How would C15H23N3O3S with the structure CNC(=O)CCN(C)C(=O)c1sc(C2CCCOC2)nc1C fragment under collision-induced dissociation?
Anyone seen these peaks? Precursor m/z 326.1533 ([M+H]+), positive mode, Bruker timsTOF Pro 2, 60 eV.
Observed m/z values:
70.9950 691
112.0225 333 C5H6NS+
124.0221 752 C6H6NS+
126.0012 407 C5H4NOS+
138.0376 438 C7H8NS+
152.0169 999 C7H6NOS+
152.0538 821 C8H10NS+
182.0647 439 C9H12NOS+
